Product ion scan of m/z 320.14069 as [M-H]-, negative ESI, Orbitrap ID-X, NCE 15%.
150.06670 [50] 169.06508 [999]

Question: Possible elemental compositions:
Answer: C11H21ClFN7O (-0.1 ppm), C19H19N3O2 (+0.7 ppm), C9H17F2N9O2 (+2.0 ppm), C9H20FN9OS (-4.9 ppm), C18H24ClNO2 (-5.0 ppm); 19 CHNOPSFCl formulas within 5 ppm
Question: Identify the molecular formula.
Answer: C19H19N3O2
Question: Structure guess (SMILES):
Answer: Cc1cc(C(=O)NCCOc2ccccc2-c2ccccc2)n[nH]1
